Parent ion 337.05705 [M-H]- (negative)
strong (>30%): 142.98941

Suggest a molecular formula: C13H14ClF3N2O3
What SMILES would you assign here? CCC(C)NC(=O)NC1(C(F)(F)F)Oc2ccc(Cl)cc2O1
Instrument: Orbitrap ID-X
CE: NCE 15
